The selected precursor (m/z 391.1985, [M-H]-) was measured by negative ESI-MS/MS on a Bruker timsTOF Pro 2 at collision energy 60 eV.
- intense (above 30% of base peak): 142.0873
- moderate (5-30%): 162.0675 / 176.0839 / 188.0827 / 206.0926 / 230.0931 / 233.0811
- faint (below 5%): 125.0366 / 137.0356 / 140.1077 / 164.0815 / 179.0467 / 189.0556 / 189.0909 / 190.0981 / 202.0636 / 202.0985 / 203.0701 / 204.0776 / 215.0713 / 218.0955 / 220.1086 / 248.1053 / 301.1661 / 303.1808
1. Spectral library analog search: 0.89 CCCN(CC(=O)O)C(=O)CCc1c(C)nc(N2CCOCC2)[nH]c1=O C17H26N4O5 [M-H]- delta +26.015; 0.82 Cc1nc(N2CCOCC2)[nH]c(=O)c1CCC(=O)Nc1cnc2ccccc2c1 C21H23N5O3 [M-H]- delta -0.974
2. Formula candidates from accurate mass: C19H28N4O5 (-0.5 ppm), C18H32O9 (+2.9 ppm), C16H32N4O5S (-9.1 ppm); 71 CHNOPSFCl formulas within 10 ppm
3. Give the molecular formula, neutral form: C19H28N4O5
4. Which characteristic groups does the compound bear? carboxylic acid; amide; morpholine; pyrimidine
5. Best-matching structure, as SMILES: Cc1nc(N2CCOCC2)[nH]c(=O)c1CCC(=O)NC1(C(=O)O)CCCCC1
